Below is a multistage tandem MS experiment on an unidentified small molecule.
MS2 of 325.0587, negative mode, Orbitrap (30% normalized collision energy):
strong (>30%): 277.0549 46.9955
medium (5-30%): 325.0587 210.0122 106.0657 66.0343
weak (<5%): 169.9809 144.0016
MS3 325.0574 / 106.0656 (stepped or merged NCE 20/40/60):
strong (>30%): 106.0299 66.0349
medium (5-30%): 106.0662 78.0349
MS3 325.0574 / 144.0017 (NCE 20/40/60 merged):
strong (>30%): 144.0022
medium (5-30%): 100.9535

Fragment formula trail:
C15H15ClFN2OS-, minus C8H7ClFNOS gives C7H8N-
C15H15ClFN2OS-, minus C9H11NOS gives C6H4ClFN-
ADDUCT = [M-H]-
FORMULA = C15H16ClFN2OS
NAME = N-(3-chloro-4-fluorophenyl)-4-(methylsulfanyl)-2-(1H-pyrrol-1-yl)butanamide
SMILES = CSCCC(C(=O)Nc1ccc(F)c(Cl)c1)n1cccc1
